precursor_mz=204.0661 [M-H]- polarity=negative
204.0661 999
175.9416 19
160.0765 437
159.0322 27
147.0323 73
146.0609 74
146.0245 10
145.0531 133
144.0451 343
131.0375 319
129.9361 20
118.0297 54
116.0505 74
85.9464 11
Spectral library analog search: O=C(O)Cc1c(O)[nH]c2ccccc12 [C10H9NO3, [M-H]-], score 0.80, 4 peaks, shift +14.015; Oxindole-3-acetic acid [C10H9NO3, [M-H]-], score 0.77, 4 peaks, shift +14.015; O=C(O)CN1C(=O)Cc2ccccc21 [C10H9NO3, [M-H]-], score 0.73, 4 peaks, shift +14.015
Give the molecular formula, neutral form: C11H11NO3
Structure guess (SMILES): COc1ccc2c(ccn2CC(=O)O)c1
MS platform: Orbitrap ID-X, MSn scans merged into one pseudo-MS2
Collision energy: stepped or merged NCE 15/20/40/60
